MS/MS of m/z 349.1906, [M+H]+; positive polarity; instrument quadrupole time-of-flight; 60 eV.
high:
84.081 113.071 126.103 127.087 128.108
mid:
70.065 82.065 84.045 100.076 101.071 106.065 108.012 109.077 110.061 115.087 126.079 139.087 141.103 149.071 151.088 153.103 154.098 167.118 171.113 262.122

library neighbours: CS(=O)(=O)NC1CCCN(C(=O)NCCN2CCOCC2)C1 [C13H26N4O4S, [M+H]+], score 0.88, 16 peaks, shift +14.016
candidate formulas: C14H28N4O4S (+0.6 ppm), C14H25FN4O5 (+7.0 ppm), C17H30FO4P (-9.3 ppm); 40 CHNOPSFCl formulas within 10 ppm
formula: C14H28N4O4S
smiles: CC(CN1CCOCC1)NC(=O)N1CCCC(NS(C)(=O)=O)C1
